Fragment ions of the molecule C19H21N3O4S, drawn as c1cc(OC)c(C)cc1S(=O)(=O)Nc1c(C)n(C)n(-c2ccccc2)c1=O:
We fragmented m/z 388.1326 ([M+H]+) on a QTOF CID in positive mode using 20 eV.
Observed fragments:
strong (>30%): 203.106 388.133 [C19H22N3O4S+]
medium (5-30%): 202.098 [C11H12N3O+]
weak (<5%): 84.069 [C4H8N2+] 83.061 [C4H7N2+]
CCS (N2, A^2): 191.3
